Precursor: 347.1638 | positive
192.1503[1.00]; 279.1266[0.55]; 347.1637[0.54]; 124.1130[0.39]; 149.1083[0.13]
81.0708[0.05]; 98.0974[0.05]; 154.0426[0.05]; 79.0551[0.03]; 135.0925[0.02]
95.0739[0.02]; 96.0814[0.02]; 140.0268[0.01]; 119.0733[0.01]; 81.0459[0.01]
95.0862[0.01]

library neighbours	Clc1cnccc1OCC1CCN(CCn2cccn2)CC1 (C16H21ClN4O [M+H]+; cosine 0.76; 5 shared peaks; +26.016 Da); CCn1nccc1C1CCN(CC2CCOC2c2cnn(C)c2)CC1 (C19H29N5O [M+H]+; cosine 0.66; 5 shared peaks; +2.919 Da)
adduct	[M+H]+
candidate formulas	C18H23ClN4O (+1.4 ppm), C10H21F3N6O4 (-3.2 ppm), C11H19F5N6O (+7.1 ppm), C14H29Cl2FN2O2 (-7.2 ppm), C14H27N4O2PS (-7.8 ppm); 64 CHNOPSFCl formulas within 10 ppm
formula	C18H23ClN4O
precursor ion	C18H24ClN4O+
rdbe	9
smiles	CC(C(=O)Nc1ccccc1Cl)N1CCC(Cn2cccn2)CC1
instrument	Bruker timsTOF Pro 2
collision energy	20/40/60 eV combined
ccs	183.8
